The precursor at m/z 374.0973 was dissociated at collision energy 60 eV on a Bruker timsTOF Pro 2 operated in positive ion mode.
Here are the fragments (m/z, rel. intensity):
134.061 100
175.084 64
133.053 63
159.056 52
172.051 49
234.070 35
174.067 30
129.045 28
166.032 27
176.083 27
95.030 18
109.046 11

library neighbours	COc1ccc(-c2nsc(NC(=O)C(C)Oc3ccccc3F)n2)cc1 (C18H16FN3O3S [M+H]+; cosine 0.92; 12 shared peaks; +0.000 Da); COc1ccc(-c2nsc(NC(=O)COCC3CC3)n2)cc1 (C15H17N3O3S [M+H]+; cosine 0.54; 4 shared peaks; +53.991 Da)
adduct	[M+H]+
neutral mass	373.0896
candidate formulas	C11H21F5NO3PS (+0.1 ppm), C18H16FN3O3S (+1.0 ppm), C16H18F2NO5P (+2.6 ppm), C11H21Cl2N5O5 (-5.2 ppm), C9H19ClF3N3O7 (+9.8 ppm); 128 CHNOPSFCl formulas within 10 ppm
formula	C18H16FN3O3S
smiles	COc1ccc(-c2nsc(NC(=O)C(C)Oc3ccc(F)cc3)n2)cc1
name	2-(4-fluorophenoxy)-N-[3-(4-methoxyphenyl)-1,2,4-thiadiazol-5-yl]propanamide
